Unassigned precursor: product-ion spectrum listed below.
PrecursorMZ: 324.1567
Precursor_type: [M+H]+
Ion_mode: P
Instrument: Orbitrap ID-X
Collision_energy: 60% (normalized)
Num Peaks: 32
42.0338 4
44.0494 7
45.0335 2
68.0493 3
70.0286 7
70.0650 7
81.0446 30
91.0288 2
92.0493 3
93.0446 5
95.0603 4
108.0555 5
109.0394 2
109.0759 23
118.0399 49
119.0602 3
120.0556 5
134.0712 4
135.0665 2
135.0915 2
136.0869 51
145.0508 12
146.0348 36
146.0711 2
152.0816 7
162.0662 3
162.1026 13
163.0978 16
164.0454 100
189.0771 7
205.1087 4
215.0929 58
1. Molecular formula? C16H17N7O
2. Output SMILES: Cc1cncnc1N1CCN(C(=O)c2ccc3nccn3n2)CC1
